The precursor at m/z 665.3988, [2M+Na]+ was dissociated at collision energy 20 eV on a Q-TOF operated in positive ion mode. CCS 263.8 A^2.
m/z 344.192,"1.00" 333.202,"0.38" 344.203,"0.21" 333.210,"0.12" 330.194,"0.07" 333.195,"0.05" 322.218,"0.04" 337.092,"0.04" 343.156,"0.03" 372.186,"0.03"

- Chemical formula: C17H27N3O3
